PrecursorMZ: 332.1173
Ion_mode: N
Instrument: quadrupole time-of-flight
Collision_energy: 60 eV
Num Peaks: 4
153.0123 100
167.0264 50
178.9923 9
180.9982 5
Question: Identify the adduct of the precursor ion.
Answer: [M-H]-
Question: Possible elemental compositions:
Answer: C17H20ClN3O2 (+0.5 ppm), C10H20ClN9S (-1.5 ppm), C11H25Cl2N3O4 (+7.1 ppm), C12H22F3NO4S (+7.2 ppm), C20H16FN3O (-9.5 ppm); 58 CHNOPSFCl formulas within 10 ppm
Question: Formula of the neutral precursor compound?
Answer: C17H20ClN3O2
Question: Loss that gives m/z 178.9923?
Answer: C8H15N3
Question: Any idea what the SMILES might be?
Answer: CC(C)Cn1cc(NC(=O)C2COc3ccc(Cl)cc3C2)cn1
